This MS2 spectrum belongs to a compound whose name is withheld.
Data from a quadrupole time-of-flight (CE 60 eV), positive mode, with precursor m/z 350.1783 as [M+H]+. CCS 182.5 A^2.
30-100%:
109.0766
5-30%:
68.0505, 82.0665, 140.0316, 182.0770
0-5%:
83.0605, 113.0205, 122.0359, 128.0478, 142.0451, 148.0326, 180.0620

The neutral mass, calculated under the [M+H]+ assumption, is 350.1783 - 1.0073 = 349.1710 Da.
41 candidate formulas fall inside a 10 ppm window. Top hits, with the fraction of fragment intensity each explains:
C17H21F2N5O -1.1 ppm, 98%
C12H24FN7O2S +4.0 ppm, 99%
C14H22F3N5O2 -4.4 ppm, 97%
C15H26F2N3O2P -5.9 ppm, 97%
C15H23N7OS +7.3 ppm, 98%
Coverage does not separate C17H21F2N5O from C12H24FN7O2S; the formula is C17H21F2N5O (-1.1 ppm, RDBE 9).
Taking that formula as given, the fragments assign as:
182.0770 C10H10F2N+, loss of C7H12N4O
140.0316 C7H4F2N+, loss of C10H18N4O
113.0205 C6H3F2+, loss of C11H19N5O
83.0605 C4H7N2+, loss of C13H15F2N3O
82.0665 C5H8N+, loss of C12H14F2N4O
68.0505 C4H6N+, loss of C13H16F2N4O
Pieces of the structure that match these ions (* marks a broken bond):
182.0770 *C1CCN(c2ccc(F)cc2F)C1
113.0205 *c1ccc(F)cc1F
83.0605 *c1cnn(C)c1
68.0505 *C1CCN(*)C1
Record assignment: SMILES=CC(NC(=O)NC1CCN(c2ccc(F)cc2F)C1)c1cnn(C)c1; formula=C17H21F2N5O
